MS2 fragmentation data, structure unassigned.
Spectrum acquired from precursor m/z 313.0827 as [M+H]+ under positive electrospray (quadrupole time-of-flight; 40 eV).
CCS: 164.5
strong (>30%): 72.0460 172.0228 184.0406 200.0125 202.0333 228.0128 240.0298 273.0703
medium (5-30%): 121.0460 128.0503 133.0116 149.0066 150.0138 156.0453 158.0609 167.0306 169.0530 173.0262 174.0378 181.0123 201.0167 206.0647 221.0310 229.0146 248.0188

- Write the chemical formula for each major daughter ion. 273.0703 C14H13N2O2S+, 248.0188 C12H7FNO2S+, 240.0298 C11H8F2NOS+, 228.0128 C12H6NO2S+, 221.0310 C11H8FNOS+, 72.0460 C3H6NO+
- Note: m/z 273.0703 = C14H13N2O2S+
- Loss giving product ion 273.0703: F2H2
- State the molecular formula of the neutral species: C14H14F2N2O2S
- What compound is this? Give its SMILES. CN(C)C(=O)Cc1nc(-c2ccccc2OC(F)F)cs1
